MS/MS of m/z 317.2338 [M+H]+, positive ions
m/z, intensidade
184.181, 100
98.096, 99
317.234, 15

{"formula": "C18H28N4O", "smiles": "CN1CCCC(N2CCN(C(=O)NCc3ccccc3)CC2)C1", "instrument": "Orbitrap ID-X", "collision_energy": "NCE 20%"}
